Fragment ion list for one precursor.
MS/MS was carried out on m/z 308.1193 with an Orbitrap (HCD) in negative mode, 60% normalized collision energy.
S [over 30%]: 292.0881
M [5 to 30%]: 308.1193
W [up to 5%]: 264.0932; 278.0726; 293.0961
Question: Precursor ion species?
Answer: [M-H]-
Question: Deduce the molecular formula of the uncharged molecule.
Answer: C18H16FN3O
Question: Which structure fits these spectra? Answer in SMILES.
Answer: CC(C)(C)c1nc2c3cc[nH]c(=O)c3c3cc(F)ccc3c2[nH]1
Question: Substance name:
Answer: Pyridone 6
